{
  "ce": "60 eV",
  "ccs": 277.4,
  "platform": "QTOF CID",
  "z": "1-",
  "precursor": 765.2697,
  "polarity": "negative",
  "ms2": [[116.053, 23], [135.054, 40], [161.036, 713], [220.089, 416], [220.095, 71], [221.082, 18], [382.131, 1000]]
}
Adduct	[2M-H]-
Neutral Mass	383.1382
Formula	C22H17N5O2
Rdbe	17
Smiles	NC(=O)c1ccc(NC(=O)c2cn(-c3ccccc3)nc2-c2cccnc2)cc1
